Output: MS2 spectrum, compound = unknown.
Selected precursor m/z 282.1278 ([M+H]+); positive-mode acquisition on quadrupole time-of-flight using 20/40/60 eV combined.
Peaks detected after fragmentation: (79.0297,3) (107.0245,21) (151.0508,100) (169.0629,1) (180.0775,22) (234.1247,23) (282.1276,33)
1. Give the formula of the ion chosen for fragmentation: C13H20N3O2S+
2. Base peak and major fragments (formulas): 234.1247 C12H16N3O2+, 180.0775 C8H10N3O2+, 151.0508 C7H7N2O2+
3. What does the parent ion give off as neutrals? CH4S (methanethiol) to 234.1247
4. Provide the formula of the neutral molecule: C13H19N3O2S
5. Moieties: amide, thioether, pyrrolidine, imidazole
6. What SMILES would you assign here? CSCC1CCCN1C(=O)c1cn2c(n1)COCC2
